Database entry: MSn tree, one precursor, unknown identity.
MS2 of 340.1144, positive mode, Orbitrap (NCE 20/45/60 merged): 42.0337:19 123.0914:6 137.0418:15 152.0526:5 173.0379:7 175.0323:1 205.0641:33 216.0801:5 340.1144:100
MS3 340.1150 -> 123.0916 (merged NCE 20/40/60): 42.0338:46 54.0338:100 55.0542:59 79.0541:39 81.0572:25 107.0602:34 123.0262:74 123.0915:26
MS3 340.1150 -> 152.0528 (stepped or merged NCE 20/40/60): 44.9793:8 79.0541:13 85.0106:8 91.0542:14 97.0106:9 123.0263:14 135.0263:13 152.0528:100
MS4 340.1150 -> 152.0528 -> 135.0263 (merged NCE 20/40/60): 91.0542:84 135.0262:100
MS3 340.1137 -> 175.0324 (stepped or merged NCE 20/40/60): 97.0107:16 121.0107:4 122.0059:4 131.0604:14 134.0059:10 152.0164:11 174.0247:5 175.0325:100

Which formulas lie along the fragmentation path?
C15H22N3O2S2+ -(C8H11NO2S2)-> C7H11N2+
C15H22N3O2S2+ -(C7H12N2O2S)-> C8H10NS+ -(H3N)-> C8H7S+
1. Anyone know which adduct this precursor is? [M+H]+
2. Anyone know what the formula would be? C15H21N3O2S2
3. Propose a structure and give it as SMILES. CC(C)c1nc(S(=O)(=O)N2CCC(c3ccsc3)C2)cn1C
